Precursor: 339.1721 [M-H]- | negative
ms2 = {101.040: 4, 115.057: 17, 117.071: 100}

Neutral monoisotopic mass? 340.1787
Formulas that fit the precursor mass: C20H24N2O3 (+2.0 ppm), C15H30FO5P (-6.2 ppm), C15H30F2N2S2 (-7.3 ppm), C25H24O (-9.8 ppm); 42 CHNOPSFCl formulas within 10 ppm
Formula: C20H24N2O3
Formula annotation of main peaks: 117.071 C9H9-; 115.057 C9H7-; 101.040 C8H5-
Any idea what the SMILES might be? CCn1c(C)cc(C(=O)N2CC(C(=O)O)C(c3ccccc3)C2)c1C
Instrument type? Bruker timsTOF Pro 2
Energy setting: 60 eV
CCS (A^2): 194.2
